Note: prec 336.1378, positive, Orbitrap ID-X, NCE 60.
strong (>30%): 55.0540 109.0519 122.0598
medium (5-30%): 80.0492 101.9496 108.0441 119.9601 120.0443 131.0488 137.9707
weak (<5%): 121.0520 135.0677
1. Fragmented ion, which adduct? [M+H]+
2. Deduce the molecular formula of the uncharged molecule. C16H21N3O3S
3. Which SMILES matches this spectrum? CC(C)Oc1ccccc1NS(=O)(=O)c1ccnn1C1CCC1
